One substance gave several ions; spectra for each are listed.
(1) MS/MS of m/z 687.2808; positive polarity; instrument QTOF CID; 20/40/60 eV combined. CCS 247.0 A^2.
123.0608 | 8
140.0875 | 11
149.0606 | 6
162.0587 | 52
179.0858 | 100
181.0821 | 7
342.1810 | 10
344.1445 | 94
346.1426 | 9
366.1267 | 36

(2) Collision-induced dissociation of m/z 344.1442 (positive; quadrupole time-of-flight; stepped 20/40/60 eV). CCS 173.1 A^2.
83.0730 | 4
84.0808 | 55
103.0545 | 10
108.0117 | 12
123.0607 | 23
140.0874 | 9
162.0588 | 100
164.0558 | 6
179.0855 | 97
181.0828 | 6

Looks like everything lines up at 343.1368 from 687.2808 as [2M+H]+; 343.1369 from 344.1442 as [M+H]+ neutral.
Q: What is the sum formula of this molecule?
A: C15H22FN3O3S
Q: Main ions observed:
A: from the [M+H]+ precursor, 162.0588 C6H12NO2S+; 123.0607 C8H8F+; 108.0117 C2H6NO2S+; 103.0545 C8H7+; 84.0808 C5H10N+
Q: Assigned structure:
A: CS(=O)(=O)N1CCCC(NC(=O)NCCc2ccc(F)cc2)C1
